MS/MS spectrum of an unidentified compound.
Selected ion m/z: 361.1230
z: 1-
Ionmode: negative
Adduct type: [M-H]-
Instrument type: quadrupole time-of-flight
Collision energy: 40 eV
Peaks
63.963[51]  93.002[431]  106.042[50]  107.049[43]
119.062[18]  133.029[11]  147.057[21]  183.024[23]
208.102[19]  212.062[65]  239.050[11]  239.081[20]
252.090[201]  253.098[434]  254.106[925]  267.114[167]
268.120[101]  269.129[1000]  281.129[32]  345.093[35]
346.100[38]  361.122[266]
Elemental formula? C18H22N2O4S
Structure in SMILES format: O=C(Nc1ccc(NS(=O)(=O)CC)c(C)c1)c1ccc(C)c(OC)c1
